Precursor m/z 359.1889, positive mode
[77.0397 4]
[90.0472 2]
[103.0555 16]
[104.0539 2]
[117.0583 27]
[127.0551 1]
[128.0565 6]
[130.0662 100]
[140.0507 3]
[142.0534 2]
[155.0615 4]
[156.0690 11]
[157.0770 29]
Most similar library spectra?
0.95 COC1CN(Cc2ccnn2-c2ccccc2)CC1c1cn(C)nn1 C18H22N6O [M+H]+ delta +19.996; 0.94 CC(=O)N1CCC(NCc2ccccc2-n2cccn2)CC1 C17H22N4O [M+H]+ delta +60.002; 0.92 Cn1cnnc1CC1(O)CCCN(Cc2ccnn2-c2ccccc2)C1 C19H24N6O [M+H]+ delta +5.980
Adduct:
[M+H]+
neutral_monoisotopic_mass:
358.1805
Neutral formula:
C19H23FN4O2
Which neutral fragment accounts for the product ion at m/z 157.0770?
C12H14N2O
Give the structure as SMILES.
O=C(C1CC(F)CN1Cc1ccnn1-c1ccccc1)N1CCOCC1
MS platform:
Bruker timsTOF Pro 2
CE:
60 eV
CCS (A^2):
178.4
